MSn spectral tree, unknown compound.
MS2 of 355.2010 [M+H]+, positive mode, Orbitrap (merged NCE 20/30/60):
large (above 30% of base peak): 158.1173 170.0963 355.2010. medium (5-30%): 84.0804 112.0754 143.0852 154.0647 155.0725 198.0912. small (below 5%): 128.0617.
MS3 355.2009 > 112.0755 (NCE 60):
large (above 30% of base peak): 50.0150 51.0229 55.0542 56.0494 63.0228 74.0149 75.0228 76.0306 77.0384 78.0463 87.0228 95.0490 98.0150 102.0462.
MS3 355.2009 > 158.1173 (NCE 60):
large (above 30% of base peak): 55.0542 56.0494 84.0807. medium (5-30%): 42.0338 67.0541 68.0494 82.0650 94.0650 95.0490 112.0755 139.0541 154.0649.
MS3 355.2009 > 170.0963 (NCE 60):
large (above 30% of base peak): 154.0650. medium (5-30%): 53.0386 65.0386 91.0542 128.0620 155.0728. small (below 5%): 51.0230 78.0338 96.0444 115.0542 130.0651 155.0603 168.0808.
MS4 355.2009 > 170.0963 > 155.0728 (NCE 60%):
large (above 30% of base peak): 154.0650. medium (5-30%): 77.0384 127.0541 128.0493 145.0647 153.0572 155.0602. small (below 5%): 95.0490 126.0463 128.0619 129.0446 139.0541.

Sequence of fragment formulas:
C21H27N2O3+ -(C15H17NO2)-> C6H10NO+
C21H27N2O3+ -(C13H11NO)-> C8H16NO2+
C21H27N2O3+ -(C9H15NO3)-> C12H12N+ -(CH3)-> C11H9N+
{"formula": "C21H26N2O3", "smiles": "C1CC(C(=O)OCC)CCN1C(=O)Cc1cccn1-c1ccc(C)cc1", "name": "ETHYL 1-{2-[1-(4-METHYLPHENYL)-1H-PYRROL-2-YL]ACETYL}PIPERIDINE-4-CARBOXYLATE"}
